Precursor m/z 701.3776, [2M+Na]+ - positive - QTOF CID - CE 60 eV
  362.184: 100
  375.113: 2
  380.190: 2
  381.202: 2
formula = C20H25N3O2
fragments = 362.184 C20H25N3NaO2+
